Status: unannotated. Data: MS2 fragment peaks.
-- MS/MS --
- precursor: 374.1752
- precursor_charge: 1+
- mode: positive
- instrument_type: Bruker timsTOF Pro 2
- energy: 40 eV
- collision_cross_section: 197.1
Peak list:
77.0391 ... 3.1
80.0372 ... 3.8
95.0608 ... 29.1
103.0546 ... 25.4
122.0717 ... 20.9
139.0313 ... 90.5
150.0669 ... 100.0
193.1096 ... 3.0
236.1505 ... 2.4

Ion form [M+H]+; neutral M computed as 374.1752 - 1.0073 = 373.1679.
Neutral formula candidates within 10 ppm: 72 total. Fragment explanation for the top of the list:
C14H21F2N7O3 +1.4 ppm, 100%
C17H23N7OS -1.5 ppm, 100%
C19H24ClN5O +2.6 ppm, 100%
Coverage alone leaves C19H24ClN5O and C14H21F2N7O3 tied. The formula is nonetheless C19H24ClN5O (+2.6 ppm, RDBE 10).
Working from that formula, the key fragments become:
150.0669 C7H8N3O+, loss of C12H17ClN2
139.0313 C8H8Cl+, loss of C11H17N5O
122.0717 C6H8N3+, loss of C13H17ClN2O
103.0546 C8H7+, loss of C11H18ClN5O
95.0608 C5H7N2+, loss of C14H18ClN3O
Annotated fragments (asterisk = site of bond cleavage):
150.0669 *C(=O)c1cnc(N(C)C)cn1
139.0313 *C(C)c1ccc(Cl)cc1
122.0717 *c1cnc(N(C)C)cn1
103.0546 *c1ccc(C(*)C)cc1
Final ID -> CC(c1ccc(Cl)cc1)N1CCN(C(=O)c2cnc(N(C)C)cn2)CC1 | C19H24ClN5O
